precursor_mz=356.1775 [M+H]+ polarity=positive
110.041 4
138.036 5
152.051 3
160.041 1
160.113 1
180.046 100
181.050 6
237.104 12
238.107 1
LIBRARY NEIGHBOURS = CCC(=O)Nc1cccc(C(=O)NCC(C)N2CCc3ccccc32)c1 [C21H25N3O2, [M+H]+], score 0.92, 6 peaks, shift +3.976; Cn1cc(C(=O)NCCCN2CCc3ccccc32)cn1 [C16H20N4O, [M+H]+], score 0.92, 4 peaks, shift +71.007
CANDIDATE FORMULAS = C20H22FN3O2 (+1.7 ppm), C12H26FN5O4S (+3.6 ppm), C16H18FN9 (+9.3 ppm); 49 CHNOPSFCl formulas within 10 ppm
FORMULA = C20H22FN3O2
FRAGMENTS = 237.104 C12H14FN2O2+; 180.046 C9H7FNO2+; 138.036 C7H5FNO+
NAME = N-[2-(2,3-dihydro-1H-indol-1-yl)propyl]-3-acetamido-4-fluorobenzamide
SMILES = CC(=O)Nc1cc(C(=O)NCC(C)N2CCc3ccccc32)ccc1F
INSTRUMENT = Bruker timsTOF Pro 2
COLLISION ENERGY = 40 eV
CCS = 190.0
